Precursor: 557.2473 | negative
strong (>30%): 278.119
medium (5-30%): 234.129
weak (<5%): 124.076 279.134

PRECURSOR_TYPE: [2M-H]-. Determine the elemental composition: C15H18FNO3. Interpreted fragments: 278.119 C15H17FNO3-, 234.129 C14H17FNO-, 124.076 C7H10NO-. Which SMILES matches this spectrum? Cc1c(F)cccc1C(=O)N1CCC(CC(=O)O)CC1. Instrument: Bruker timsTOF Pro 2. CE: 40 eV. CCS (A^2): 237.1.
